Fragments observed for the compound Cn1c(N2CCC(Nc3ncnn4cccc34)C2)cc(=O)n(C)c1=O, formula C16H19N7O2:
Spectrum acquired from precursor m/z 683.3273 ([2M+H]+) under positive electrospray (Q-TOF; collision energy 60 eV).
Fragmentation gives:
{135.068, 2} "C6H7N4+" / {151.088, 3} / {159.067, 9} "C8H7N4+" / {173.085, 7} / {187.098, 34} "C10H11N4+" / {204.124, 3} "C10H14N5+" / {208.110, 29} "C10H14N3O2+" / {209.108, 3} / {211.062, 3} / {254.103, 25} /
{342.167, 100} "C16H20N7O2+"
Ion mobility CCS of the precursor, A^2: 235.3
